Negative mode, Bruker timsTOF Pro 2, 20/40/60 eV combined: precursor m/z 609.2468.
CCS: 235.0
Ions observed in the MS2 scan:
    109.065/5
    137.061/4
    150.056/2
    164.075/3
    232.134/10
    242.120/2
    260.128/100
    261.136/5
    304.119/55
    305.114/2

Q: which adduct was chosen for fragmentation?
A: [2M-H]-
Q: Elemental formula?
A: C16H19NO5
Q: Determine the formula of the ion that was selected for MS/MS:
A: C32H37N2O10-
Q: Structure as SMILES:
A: C12CCCC1C(C(=O)N1CCc3occc3C1C(=O)O)OC2
